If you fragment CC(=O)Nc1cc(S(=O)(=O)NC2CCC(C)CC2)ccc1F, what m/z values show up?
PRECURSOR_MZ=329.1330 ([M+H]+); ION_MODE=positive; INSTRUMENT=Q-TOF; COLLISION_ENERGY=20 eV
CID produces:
S [>30%]: 216.014 [C8H7FNO3S+],233.039 [C8H10FN2O3S+],329.134 [C15H22FN2O3S+]
M [5-30%]: 97.101 [C7H13+],152.052,233.055,234.024 [C11H8NO3S+]
Ion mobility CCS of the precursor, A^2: 188.1
